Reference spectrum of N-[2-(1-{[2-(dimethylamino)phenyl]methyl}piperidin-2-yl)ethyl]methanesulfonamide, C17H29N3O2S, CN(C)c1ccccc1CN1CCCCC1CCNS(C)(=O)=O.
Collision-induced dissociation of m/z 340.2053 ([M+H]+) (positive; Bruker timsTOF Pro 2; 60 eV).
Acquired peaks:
strong (>30%): 91.0545 [C7H7+] 118.0655 [C8H8N+] 119.0729 [C8H9N+] 134.0970 [C9H12N+]
weak (<5%): 77.0388 [C6H5+] 93.0700 [C7H9+] 105.0702 [C8H9+] 106.0658 [C7H8N+] 115.0544 [C9H7+]
